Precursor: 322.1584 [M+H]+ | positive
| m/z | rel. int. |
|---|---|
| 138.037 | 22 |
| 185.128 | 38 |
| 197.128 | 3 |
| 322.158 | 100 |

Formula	C16H23N3O2S
Precursor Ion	C16H24N3O2S+
Groups	amide; tertiary amine; morpholine; pyrrolidine; thiazole
Smiles	O=C(C1CN(Cc2nc3c(s2)CCC3)CCO1)N1CCCC1
Instrument	Orbitrap ID-X
Collision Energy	NCE 20
